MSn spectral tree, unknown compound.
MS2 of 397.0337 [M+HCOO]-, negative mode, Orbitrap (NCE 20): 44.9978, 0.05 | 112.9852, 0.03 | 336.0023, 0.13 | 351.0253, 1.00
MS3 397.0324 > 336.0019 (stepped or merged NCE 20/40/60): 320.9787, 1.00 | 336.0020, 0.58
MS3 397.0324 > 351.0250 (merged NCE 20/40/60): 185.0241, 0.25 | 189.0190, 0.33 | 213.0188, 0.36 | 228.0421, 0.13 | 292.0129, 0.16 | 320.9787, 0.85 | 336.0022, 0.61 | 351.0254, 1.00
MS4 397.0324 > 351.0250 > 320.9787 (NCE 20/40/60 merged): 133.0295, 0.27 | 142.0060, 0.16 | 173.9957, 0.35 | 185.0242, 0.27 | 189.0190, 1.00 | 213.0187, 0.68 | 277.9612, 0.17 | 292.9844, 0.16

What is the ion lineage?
C17H14ClO9- -(C2H5O2)-> C15H9ClO7-
C17H14ClO9- -(CH2O2)-> C16H12ClO7- -(C2H6)-> C14H6ClO7-
Question: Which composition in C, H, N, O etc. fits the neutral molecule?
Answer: C16H13ClO7
Question: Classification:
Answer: Phenylpropanoids and polyketides > Isocoumarins and derivatives
Question: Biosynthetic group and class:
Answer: Shikimates and Phenylpropanoids > Coumarins > Isocoumarins
Question: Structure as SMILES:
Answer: COC1=C(Cl)C(C)(O)c2c(oc(=O)c3c(O)cc(OC)cc23)C1=O
Question: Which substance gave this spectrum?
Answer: (1R)-2-chloro-1,7-dihydroxy-3,9-dimethoxy-1-methylbenzo[c]chromene-4,6-dione
